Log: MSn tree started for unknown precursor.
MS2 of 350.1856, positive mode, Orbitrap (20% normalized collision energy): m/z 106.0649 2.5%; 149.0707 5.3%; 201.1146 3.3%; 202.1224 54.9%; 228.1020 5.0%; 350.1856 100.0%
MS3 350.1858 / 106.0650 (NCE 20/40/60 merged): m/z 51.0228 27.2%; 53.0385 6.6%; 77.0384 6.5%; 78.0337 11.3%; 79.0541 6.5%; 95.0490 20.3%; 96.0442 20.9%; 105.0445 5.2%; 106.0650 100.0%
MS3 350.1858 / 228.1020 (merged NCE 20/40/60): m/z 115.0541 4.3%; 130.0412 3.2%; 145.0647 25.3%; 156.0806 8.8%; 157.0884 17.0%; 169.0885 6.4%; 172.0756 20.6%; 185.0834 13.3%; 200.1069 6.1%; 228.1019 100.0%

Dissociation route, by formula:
C21H24N3O2+, minus C14H16N2O2 gives C7H8N+
C21H24N3O2+, minus C7H10N2 gives C14H14NO2+
Note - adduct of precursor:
[M+H]+
Suggest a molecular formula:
C21H23N3O2
What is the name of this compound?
1-ETHYL-4-(4-METHOXYPHENYL)-N-[1-(PYRIDIN-3-YL)ETHYL]-1H-PYRROLE-2-CARBOXAMIDE
Proposed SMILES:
CCn1cc(-c2ccc(OC)cc2)cc1C(=O)NC(C)c1cccnc1
